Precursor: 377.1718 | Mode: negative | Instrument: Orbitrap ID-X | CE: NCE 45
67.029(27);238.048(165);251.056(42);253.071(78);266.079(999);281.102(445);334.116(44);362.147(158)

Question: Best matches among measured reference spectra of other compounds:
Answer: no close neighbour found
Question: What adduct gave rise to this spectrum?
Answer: [M-H]-
Question: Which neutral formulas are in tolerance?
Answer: C18H32FO3PS (-0.8 ppm), C15H30F3O5P (+2.1 ppm), C20H24F6 (+2.3 ppm), C20H22N6O2 (-3.6 ppm); 43 CHNOPSFCl formulas within 5 ppm
Question: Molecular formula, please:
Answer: C20H22N6O2
Question: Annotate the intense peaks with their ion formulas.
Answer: 362.147 C19H18N6O2-, 334.116 C17H14N6O2-, 281.102 C15H13N4O2-, 266.079 C14H10N4O2-, 253.071 C13H9N4O2-
Question: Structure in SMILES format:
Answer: c1cc(C(=O)Nc2cc(-c3cc4c(OC)cccc4n3CC)[nH]n2)n(CC)n1
